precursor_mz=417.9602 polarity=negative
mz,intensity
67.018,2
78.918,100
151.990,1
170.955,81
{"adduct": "[M-H]-", "formula": "C17H11BrClN3O3", "smiles": "O=C(Nc1ccc(Cl)cc1C(=O)Nc1ccc(Br)cn1)c1ccco1", "name": "N-(2-{[(5-bromo-2-pyridinyl)amino]carbonyl}-4-chlorophenyl)-2-furamide", "instrument": "Orbitrap ID-X", "collision_energy": "NCE 60"}
